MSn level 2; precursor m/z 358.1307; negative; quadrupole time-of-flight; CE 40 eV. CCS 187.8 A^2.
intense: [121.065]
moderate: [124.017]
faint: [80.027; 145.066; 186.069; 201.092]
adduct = [M-H]-
formula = C19H21NO6
groups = carboxylic acid; amide; benzene ring; morpholine; furan
smiles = Cc1ccc(OCc2ccc(C(=O)N3CCOCC3C(=O)O)o2)c(C)c1
name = 4-{5-[(2,4-dimethylphenoxy)methyl]furan-2-carbonyl}morpholine-3-carboxylic acid
